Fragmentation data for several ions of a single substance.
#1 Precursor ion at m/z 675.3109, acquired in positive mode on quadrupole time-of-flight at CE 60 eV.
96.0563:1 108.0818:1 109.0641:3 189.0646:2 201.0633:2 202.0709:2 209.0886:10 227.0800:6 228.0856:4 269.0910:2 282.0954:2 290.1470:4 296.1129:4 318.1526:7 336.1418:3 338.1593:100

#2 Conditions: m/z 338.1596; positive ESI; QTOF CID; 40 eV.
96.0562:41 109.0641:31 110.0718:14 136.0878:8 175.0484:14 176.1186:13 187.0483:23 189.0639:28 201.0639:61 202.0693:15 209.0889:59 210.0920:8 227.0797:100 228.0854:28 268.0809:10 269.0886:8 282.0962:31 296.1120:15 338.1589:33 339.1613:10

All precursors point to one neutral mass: 337.1518 from 675.3109 as [2M+H]+; 337.1523 from 338.1596 as [M+H]+.
- Best-fit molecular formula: C16H18F3N5
- Major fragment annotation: from the [M+H]+ precursor, 227.0797 C11H10F3N2+; 209.0889 C11H11F2N2+; 201.0639 C9H8F3N2+; 109.0641 C5H7N3+; 96.0562 C4H6N3+
- Compound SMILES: FC(F)(F)c1cccc(N2CCC(c3nncn3C3CC3)CC2)n1
